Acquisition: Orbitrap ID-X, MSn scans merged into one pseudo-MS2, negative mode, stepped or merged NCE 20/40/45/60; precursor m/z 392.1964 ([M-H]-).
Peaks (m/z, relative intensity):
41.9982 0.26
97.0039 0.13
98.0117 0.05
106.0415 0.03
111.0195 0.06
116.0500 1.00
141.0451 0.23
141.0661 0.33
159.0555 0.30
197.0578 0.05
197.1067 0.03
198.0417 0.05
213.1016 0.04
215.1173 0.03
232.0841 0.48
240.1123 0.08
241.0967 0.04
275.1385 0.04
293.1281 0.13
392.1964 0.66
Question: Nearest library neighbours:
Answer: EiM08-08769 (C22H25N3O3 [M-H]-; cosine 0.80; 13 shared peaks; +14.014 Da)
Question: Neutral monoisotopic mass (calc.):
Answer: 393.2052
Question: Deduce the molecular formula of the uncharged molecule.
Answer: C23H27N3O3
Question: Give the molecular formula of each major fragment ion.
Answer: 232.0841 C12H12N2O3-; 159.0555 C9H7N2O-; 141.0661 C6H9N2O2-; 116.0500 C8H6N-; 41.9982 CNO-
Question: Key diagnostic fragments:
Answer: 41.9982 = cyanate
Question: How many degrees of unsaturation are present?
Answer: 12
Question: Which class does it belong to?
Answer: Organic acids and derivatives / Carboxylic acids and derivatives
Question: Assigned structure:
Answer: O(C)c1ccc(CCNC(=O)C(NC(=O)c2cc3ccccc3[nH]2)C(C)C)cc1
Question: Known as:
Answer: EiM08-08651
